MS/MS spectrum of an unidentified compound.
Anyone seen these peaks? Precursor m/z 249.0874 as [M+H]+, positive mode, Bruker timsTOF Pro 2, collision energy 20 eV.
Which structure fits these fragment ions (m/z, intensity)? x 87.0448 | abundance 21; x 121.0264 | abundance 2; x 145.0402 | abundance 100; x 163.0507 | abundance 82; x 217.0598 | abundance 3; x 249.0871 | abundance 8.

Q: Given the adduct [M+H]+, what is the neutral mass? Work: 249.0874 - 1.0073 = 248.0801 Da.
Formula: C12H12N2O4, +1.7 ppm, RDBE 8 (one of 20 candidates at 10 ppm).
With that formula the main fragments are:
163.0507 C8H7N2O2+, loss of C4H6O2
145.0402 C8H5N2O+, loss of C4H8O3
Candidate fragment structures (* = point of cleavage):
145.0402 *c1ccc(-c2noc(*)n2)cc1
Answer: C12H12N2O4, COCCc1nc(-c2ccc(C(=O)O)cc2)no1
